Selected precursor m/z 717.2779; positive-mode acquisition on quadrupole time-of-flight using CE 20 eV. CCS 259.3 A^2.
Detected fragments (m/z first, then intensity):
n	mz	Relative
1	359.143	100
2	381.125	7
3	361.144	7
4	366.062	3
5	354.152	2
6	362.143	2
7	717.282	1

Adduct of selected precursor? [2M+H]+. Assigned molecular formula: C19H22N2O3S.
